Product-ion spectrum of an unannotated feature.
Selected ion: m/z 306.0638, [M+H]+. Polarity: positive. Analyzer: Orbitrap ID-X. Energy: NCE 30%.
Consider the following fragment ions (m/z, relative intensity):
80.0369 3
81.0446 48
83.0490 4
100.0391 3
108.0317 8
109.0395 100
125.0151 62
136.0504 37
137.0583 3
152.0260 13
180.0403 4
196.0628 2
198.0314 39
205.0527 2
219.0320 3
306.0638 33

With [M+H]+ as the ion type, we get M = 306.0638 - 1.0073 = 305.0565.
Taking C14H12ClN3O3 from the 27 candidates at 5 ppm (-0.6 ppm error, RDBE 10).
Taking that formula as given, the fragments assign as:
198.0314 C9H9ClNO2+, loss of C5H4N2O
180.0403 C7H6N3O3+, loss of C7H7Cl
152.0260 C8H7ClN+, loss of C6H6N2O3
136.0504 C6H6N3O+, loss of C8H7ClO2
125.0151 C7H6Cl+, loss of C7H7N3O3; chlorobenzyl
109.0395 C5H5N2O+, loss of C9H8ClNO2
81.0446 C4H5N2+, loss of C10H8ClNO3
Explained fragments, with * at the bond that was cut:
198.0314 *N(CC(=O)O)Cc1ccc(Cl)cc1
180.0403 *N(CC(=O)O)C(=O)c1ccnnc1
152.0260 *CN(*)Cc1ccc(Cl)cc1
125.0151 *Cc1ccc(Cl)cc1
What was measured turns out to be O=C(O)CN(Cc1ccc(Cl)cc1)C(=O)c1ccnnc1, i.e. C14H12ClN3O3.
